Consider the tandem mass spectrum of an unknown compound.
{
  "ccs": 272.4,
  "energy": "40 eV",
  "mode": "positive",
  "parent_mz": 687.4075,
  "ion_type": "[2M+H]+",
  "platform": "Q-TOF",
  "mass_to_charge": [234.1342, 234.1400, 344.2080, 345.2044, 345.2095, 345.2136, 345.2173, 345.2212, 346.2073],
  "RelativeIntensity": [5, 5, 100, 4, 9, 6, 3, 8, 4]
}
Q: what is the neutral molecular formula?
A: C18H25N5O2
Q: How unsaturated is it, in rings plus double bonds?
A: 9
Q: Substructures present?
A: amide, tertiary amine, piperazine, pyrazole, pyrimidine
Q: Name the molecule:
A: 5-{[4-(2-cyclopentylacetyl)piperazin-1-yl]methyl}-4H,7H-pyrazolo[1,5-a]pyrimidin-7-one
Q: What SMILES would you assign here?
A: O=C(CC1CCCC1)N1CCN(Cc2cc(=O)n3nccc3[nH]2)CC1
